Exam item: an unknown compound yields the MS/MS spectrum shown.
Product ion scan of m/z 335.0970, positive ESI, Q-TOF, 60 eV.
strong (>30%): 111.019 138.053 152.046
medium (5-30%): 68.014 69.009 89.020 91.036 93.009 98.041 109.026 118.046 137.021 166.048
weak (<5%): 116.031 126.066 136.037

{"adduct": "[M+H]+", "formula": "C12H13F3N4O4", "smiles": "c1c(NC(=O)N2CC(C(=O)O)C(C(F)(F)F)C2)ncnc1OC"}
